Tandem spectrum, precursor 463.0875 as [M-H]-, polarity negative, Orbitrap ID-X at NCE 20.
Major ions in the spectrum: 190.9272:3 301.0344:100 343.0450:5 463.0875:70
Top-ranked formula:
C21H20O12
Compound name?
Quercimeritrin
Can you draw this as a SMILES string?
O=c1c(O)c(-c2ccc(O)c(O)c2)oc2cc(OC3OC(CO)C(O)C(O)C3O)cc(O)c12
Reported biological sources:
Salix purpurea, Salix pentandroides, Salix caprea, Punica granatum, among others
